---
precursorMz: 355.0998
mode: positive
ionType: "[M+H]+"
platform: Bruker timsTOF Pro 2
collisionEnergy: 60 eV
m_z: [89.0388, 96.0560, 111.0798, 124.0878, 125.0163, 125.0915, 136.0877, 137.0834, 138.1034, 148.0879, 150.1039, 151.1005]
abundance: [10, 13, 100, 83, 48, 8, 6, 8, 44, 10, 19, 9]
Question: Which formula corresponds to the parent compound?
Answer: C15H19ClN4O2S
Question: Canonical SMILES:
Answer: S(=O)(=O)(NC1CCc2nc(CC)nn2C1)c1ccc(C)c(Cl)c1
Question: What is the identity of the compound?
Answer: 3-chloro-N-{2-ethyl-5H,6H,7H,8H-[1,2,4]triazolo[1,5-a]pyridin-6-yl}-4-methylbenzene-1-sulfonamide
